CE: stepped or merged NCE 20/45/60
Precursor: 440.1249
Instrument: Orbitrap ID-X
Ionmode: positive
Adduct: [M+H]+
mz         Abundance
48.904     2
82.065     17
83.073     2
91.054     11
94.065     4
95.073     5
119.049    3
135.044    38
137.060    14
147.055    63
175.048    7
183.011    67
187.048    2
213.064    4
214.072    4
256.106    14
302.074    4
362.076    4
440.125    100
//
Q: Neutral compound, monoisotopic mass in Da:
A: 439.1177
Q: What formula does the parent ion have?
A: C20H21F3N3O3S+
Q: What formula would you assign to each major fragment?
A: 302.074 C18H12N3S+, 256.106 C12H13F3N3+, 183.011 C8H7O3S+, 175.048 C7H6F3N2+, 95.073 C6H9N+, 94.065 C6H8N+, 91.054 C7H7+, 82.065 C5H8N+
Q: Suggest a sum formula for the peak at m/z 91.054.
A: C7H7+
Q: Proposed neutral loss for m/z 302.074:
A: C2H9F3O3
Q: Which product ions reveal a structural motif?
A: 91.054 = benzyl/tropylium
Q: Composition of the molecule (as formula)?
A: C20H20F3N3O3S
Q: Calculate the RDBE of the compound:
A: 11
Q: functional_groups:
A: aniline nitrogen; sulfonamide; benzene ring; pyridine; pyrrolidine; trifluoromethyl
Q: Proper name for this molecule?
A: 2-[1-(2,3-dihydro-1-benzofuran-5-sulfonyl)-octahydropyrrolo[2,3-c]pyrrol-5-yl]-5-(trifluoromethyl)pyridine
Q: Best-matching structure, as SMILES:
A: O=S(=O)(c1ccc2c(c1)CCO2)N1CCC2CN(c3ccc(C(F)(F)F)cn3)CC21
